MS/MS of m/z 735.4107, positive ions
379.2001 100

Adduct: [2M+Na]+
Formula: C21H28N2O3
Fragments: 379.2001 C21H28N2NaO3+
Instrument: Bruker timsTOF Pro 2
Collision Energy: 40 eV
Ccs: 286.9
